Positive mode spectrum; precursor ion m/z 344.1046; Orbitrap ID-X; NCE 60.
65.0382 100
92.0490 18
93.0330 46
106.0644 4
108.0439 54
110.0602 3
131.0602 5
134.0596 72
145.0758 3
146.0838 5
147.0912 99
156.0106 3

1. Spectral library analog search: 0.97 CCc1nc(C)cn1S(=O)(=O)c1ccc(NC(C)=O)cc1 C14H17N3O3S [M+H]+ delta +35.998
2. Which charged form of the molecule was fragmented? [M+H]+
3. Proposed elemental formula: C17H17N3O3S
4. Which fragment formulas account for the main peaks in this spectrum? 156.0106 C6H6NO2S+, 147.0912 C9H11N2+, 146.0838 C9H10N2+, 145.0758 C9H9N2+, 134.0596 C8H8NO+, 131.0602 C8H7N2+, 106.0644 C7H8N+, 92.0490 C6H6N+
5. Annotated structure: CC(=O)Nc1ccc(S(=O)(=O)n2cnc3cc(C)c(C)cc32)cc1
